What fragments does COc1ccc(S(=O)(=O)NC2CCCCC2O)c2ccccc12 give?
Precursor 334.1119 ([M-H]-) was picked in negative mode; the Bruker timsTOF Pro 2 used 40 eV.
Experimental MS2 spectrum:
158.0378 100
142.0426 70 C10H6O-
157.0569 67
236.0388 64 C11H10NO3S-
221.0184 58
207.0127 51 C10H7O3S-
206.0050 28
169.0679 6
170.0606 6
Ion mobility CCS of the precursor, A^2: 178.9
